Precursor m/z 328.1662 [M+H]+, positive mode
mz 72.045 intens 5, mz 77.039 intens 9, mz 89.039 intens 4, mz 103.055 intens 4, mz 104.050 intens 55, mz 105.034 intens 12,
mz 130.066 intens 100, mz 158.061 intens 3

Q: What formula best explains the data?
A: C18H21N3O3
Q: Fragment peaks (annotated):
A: 130.066 C9H8N+, 77.039 C6H5+, 72.045 C3H6NO+
Q: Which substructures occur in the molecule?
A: amide; benzene ring; pyrrolidine
Q: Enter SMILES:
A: Cc1nc(-c2ccccc2)oc1C(=O)N1CCC(C(=O)N(C)C)C1
Q: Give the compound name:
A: N,N-dimethyl-1-(4-methyl-2-phenyl-1,3-oxazole-5-carbonyl)pyrrolidine-3-carboxamide
Q: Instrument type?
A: Bruker timsTOF Pro 2
Q: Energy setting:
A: 60 eV
Q: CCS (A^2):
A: 180.1
